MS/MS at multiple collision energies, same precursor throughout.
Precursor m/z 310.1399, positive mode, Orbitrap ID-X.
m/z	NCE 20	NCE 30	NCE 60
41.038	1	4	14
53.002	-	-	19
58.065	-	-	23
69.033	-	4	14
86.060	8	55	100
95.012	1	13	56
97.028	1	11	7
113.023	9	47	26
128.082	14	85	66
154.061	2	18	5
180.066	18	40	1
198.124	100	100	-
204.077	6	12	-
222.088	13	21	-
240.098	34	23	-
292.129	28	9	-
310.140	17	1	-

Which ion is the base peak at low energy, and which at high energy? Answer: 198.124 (C9H16N3O2+) and 86.060 (C4H8NO+), respectively.
{"adduct": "[M+H]+", "formula": "C14H19N3O5", "smiles": "C1C(c2noc(C(C)C)n2)OCCN1C(=O)C1(C(=O)O)CC1"}
